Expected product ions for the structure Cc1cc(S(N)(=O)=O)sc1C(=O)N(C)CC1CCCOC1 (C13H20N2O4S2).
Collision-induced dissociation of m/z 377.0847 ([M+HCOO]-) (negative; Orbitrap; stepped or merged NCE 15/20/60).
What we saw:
small peaks (≤ 5 %): 175.984 112.022 111.014 110.007 61.970 | mid-size peaks (5–30 %): 77.965 138.001 79.981 | big peaks (> 30 %): 331.079
